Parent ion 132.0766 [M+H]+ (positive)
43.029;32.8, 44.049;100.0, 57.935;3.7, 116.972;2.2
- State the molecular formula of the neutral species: C4H9N3O2
- Which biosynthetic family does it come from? Amino acids and Peptides / Small peptides
- Which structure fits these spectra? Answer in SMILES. CN(CC(=O)O)C(=N)N
- Identify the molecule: creatine
- In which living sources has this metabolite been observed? Homo sapiens, Mus musculus
- Instrument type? Orbitrap ID-X
- Collision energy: NCE 60%
